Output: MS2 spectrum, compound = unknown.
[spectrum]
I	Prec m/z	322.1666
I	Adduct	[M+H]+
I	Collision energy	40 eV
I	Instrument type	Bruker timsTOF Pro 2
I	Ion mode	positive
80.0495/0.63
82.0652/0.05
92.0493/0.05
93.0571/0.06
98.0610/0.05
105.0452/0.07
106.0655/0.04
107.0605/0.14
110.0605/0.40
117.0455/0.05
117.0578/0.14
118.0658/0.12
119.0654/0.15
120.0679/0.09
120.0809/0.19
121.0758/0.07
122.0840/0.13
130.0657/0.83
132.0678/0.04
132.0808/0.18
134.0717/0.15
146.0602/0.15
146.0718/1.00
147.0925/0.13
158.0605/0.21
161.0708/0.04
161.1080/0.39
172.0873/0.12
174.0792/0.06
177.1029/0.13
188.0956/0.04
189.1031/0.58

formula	C18H19N5O
groups	lactam; aniline nitrogen; nitrile; pyridine
smiles	Cc1ccnc(NCC2CC(=O)N(C)C2c2ccncc2)c1C#N
name	4-methyl-2-({[(2R,3S)-1-methyl-5-oxo-2-(pyridin-4-yl)pyrrolidin-3-yl]methyl}amino)pyridine-3-carbonitrile
